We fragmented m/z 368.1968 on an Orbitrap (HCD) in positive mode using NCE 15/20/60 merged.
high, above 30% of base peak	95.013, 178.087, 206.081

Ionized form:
[M+H]+
Which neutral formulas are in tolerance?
C21H25N3O3 (-0.2 ppm), C12H27FN7O3P (-0.5 ppm), C14H31ClN5O2P (-2.4 ppm), C15H31Cl2N5O (-2.8 ppm), C18H32ClF2NS (-4.6 ppm); 23 CHNOPSFCl formulas within 5 ppm
Based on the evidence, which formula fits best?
C21H25N3O3
Candidate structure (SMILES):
CN1CCN(C(=O)C2CCCCN2C(=O)c2ccco2)Cc2ccccc21
